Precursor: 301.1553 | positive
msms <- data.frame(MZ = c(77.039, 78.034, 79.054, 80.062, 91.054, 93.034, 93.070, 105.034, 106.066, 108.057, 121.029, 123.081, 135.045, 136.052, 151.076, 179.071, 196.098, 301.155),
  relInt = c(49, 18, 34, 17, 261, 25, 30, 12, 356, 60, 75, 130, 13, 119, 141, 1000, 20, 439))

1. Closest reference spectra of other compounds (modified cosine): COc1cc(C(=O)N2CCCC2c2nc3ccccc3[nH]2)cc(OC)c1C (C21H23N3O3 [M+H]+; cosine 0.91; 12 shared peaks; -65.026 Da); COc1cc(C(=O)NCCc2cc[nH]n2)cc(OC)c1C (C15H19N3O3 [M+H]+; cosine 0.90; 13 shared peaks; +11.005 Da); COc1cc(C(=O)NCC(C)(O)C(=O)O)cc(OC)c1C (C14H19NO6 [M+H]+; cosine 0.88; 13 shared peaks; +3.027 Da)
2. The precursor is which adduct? [M+H]+
3. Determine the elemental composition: C17H20N2O3
4. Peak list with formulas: 179.071 C10H11O3+; 151.076 C9H11O2+; 123.081 C8H11O+; 106.066 C7H8N+; 91.054 C7H7+
5. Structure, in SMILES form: c1(C)c(OC)cc(C(=O)NCCc2ccccn2)cc1OC
6. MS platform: Bruker timsTOF Pro 2
7. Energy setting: 20/40/60 eV combined
8. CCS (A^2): 177.4
